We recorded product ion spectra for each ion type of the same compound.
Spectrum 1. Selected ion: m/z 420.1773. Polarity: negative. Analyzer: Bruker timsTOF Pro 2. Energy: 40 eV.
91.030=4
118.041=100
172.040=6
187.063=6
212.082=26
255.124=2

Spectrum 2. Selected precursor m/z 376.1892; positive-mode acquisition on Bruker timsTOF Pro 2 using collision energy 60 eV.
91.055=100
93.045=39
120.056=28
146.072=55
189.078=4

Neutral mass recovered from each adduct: 375.1791 from 420.1773 as [M+HCOO]-, 375.1819 from 376.1892 as [M+H]+.
Which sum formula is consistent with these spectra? C20H21N7O. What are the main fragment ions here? from the [M+H]+ precursor, 189.078 C9H9N4O+; 146.072 C8H8N3+; 120.056 C6H6N3+; 91.055 C7H7+. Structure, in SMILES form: CC(NC(=O)NCc1ccc(Cn2ccnc2)cc1)c1nnc2ccccn12.
